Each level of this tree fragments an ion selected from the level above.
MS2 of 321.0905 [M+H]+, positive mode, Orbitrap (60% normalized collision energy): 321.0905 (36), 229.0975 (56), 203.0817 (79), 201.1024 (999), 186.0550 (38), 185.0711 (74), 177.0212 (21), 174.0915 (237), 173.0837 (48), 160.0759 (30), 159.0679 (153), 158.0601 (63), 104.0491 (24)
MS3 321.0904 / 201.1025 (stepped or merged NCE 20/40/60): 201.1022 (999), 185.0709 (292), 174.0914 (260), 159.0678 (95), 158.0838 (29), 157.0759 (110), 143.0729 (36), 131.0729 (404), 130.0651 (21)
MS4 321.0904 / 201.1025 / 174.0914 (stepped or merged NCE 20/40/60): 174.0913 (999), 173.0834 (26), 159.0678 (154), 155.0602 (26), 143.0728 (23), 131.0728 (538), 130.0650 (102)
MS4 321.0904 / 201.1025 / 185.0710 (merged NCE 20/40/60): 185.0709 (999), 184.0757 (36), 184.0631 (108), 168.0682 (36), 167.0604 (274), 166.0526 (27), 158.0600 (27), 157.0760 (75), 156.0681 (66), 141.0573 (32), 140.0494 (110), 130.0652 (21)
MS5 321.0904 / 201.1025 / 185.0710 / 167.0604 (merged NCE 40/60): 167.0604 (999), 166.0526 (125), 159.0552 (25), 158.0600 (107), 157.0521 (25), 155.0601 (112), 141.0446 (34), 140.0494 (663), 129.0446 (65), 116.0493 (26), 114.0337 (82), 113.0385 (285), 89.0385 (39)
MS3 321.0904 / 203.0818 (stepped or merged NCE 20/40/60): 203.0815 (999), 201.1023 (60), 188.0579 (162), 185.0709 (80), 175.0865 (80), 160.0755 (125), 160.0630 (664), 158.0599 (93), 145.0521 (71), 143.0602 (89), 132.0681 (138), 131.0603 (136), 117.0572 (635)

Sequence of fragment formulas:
C15H17N2O4S+, minus C3H4O3S gives C12H13N2O+, minus CHN gives C11H12NO+
C15H17N2O4S+, minus C3H4O3S gives C12H13N2O+, minus CH4 gives C11H9N2O+, minus H2O gives C11H7N2+
C15H17N2O4S+, minus C4H6O2S gives C11H11N2O2+
{"formula": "C15H16N2O4S", "smiles": "c1c(OC)ccc2nccc(C(=O)NC3CCS(=O)(=O)C3)c12"}
